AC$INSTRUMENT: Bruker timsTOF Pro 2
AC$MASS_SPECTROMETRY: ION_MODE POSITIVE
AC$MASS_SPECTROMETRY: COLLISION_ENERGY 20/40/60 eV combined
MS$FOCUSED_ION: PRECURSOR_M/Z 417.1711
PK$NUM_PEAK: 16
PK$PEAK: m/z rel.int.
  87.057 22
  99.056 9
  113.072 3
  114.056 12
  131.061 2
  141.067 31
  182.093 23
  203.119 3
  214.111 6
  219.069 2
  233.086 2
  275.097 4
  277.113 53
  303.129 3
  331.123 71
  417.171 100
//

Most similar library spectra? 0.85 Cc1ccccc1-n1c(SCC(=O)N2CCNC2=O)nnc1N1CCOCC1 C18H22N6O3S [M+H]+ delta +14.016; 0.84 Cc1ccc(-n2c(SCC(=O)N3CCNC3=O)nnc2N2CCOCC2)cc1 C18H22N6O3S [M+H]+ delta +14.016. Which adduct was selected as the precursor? [M+H]+. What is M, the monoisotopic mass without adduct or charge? 416.1631. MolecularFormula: C19H24N6O3S. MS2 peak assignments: 331.123 C16H19N4O2S+, 277.113 C13H17N4OS+, 275.097 C13H15N4OS+, 141.067 C6H9N2O2+, 114.056 C5H8NO2+, 99.056 C4H7N2O+, 87.057 C3H7N2O+. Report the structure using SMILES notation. Cc1ccc(-n2c(SC(C)C(=O)N3CCNC3=O)nnc2N2CCOCC2)cc1.
